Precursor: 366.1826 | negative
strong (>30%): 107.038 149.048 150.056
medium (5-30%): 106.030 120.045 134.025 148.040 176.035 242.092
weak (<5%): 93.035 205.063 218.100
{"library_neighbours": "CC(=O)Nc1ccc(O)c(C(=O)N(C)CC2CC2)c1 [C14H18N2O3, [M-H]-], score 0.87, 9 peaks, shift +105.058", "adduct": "[M-H]-", "formula": "C21H25N3O3", "fragments": "150.056 C8H8NO2-, 149.048 C8H7NO2-, 107.038 C6H5NO-", "name": "N-(4-hydroxy-3-{4-[(3-methylphenyl)methyl]piperazine-1-carbonyl}phenyl)acetamide", "smiles": "CC(=O)Nc1ccc(O)c(C(=O)N2CCN(Cc3cccc(C)c3)CC2)c1", "instrument": "Bruker timsTOF Pro 2", "collision_energy": "60 eV", "ccs": "203.8"}
